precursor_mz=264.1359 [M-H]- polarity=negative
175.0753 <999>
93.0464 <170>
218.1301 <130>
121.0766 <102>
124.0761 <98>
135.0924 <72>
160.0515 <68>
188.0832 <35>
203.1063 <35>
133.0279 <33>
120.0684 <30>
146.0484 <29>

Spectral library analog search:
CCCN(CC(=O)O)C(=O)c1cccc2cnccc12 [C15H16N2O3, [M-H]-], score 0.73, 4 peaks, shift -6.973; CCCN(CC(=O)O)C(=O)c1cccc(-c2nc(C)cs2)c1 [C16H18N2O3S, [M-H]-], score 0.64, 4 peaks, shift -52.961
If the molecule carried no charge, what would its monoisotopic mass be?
265.1426
Candidate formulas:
C13H19N3O3 (+2.0 ppm), C10H20FN3O4 (-2.3 ppm), C8H20ClN7O (+5.2 ppm), C7H20N7O2P (+5.9 ppm); 10 CHNOPSFCl formulas within 10 ppm
What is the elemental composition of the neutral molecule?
C13H19N3O3
What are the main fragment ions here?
218.1301 C12H16N3O-; 188.0832 C10H10N3O-; 160.0515 C8H6N3O-; 121.0766 C7H9N2-
Neutral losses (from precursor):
CH2O2 (formic acid (or H2O + CO)) to 218.1301
Equivalents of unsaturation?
6
Elucidated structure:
CCCN(CC(=O)O)C(=O)c1cncnc1C(C)C
Instrument:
Bruker timsTOF Pro 2
CE:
40 eV
Collision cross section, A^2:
163.4
